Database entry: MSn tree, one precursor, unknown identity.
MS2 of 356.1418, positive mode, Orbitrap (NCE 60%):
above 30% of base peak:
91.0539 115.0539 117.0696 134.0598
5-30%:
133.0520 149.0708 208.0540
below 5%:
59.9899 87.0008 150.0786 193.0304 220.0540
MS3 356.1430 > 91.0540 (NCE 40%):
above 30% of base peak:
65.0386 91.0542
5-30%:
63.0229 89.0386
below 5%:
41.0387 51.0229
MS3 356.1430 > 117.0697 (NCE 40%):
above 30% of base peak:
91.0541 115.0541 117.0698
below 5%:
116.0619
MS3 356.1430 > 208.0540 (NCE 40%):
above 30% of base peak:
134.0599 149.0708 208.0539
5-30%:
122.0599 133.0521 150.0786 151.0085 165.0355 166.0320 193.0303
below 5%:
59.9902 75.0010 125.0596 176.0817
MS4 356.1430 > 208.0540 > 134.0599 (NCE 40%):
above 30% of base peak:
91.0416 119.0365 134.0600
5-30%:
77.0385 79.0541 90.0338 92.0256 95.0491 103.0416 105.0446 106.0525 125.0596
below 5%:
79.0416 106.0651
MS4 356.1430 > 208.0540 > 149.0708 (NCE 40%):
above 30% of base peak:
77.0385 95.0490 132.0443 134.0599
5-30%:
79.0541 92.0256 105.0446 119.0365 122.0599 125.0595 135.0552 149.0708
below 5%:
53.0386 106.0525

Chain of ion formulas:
C19H22N3O2S+ -(C12H15N3O2S)-> C7H7+
C19H22N3O2S+ -(C10H13N3O2S)-> C9H9+
C19H22N3O2S+ -(C10H12O)-> C9H10N3OS+ -(CHNS)-> C8H9N2O+
adduct	[M+H]+
formula	C19H21N3O2S
smiles	COc1ccc(-c2nc(SCC(Cc3ccccc3)OC)n[nH]2)cc1
